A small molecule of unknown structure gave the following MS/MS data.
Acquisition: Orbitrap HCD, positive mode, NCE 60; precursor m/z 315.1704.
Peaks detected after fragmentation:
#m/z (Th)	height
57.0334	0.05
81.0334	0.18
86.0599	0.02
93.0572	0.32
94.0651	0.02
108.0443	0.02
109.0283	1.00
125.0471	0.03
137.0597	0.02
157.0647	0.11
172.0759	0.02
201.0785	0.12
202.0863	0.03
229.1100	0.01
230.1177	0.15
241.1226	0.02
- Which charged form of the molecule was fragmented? [M+H]+
- What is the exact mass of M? 314.1630
- The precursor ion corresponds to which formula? C18H23N2O3+
- Which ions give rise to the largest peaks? 230.1177 C14H16NO2+, 201.0785 C12H11NO2+, 157.0647 C11H9O+, 109.0283 C6H5O2+, 93.0572 C6H7N+, 81.0334 C5H5O+, 57.0334 C3H5O+
- Give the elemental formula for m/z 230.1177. C14H16NO2+
- Neutral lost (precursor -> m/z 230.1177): C4H7NO
- Which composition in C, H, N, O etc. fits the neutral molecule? C18H22N2O3
- IHD? 9
- What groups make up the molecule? amide, primary amine, benzene ring
- Canonical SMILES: CCOc1ccc(Oc2ccc(NC(=O)C(C)CN)cc2)cc1
